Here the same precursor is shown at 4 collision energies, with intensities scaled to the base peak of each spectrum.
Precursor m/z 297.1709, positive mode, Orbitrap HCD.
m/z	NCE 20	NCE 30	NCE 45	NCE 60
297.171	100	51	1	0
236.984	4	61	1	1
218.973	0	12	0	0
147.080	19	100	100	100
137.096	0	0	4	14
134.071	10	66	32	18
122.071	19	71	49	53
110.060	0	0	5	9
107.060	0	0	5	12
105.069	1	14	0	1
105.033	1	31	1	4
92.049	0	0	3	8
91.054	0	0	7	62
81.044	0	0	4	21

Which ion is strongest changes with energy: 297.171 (C17H21N4O+) at the low end, 147.080 (C10H11O+) at the high end.
{"adduct": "[M+H]+", "fragments": "147.080 C10H11O+; 134.071 C7H8N3+; 122.071 C6H8N3+; 107.060 C6H7N2+; 105.069 C8H9+; 105.033 C7H5O+; 91.054 C7H7+", "formula": "C17H20N4O", "smiles": "CC(C)c1ccc(C(=O)N2CCc3nc(N)ncc3C2)cc1"}
